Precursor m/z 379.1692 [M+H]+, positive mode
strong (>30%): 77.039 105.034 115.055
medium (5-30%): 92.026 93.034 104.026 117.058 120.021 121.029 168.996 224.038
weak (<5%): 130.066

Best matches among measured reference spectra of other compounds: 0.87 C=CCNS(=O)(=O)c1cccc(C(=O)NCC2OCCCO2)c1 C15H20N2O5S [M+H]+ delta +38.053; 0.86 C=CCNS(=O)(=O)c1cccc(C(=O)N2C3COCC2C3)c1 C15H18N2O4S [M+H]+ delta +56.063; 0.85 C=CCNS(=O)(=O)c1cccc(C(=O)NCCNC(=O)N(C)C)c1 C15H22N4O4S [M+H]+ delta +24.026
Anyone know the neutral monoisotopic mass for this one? 378.1613
What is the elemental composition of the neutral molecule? C19H26N2O4S
What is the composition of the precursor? C19H27N2O4S+
Major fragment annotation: 168.996 C7H5O3S+, 121.029 C7H5O2+, 105.034 C7H5O+, 93.034 C6H5O+, 77.039 C6H5+
m/z 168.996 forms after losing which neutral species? C12H22N2O
Which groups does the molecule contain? amide, sulfonamide, benzene ring, piperidine
What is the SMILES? C=CCNS(=O)(=O)c1cccc(C(=O)N2CCC(C3CCCO3)CC2)c1
Can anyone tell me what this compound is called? 3-[4-(oxolan-2-yl)piperidine-1-carbonyl]-N-(prop-2-en-1-yl)benzene-1-sulfonamide
Instrument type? Bruker timsTOF Pro 2
Collision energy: 60 eV
CCS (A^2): 195.1
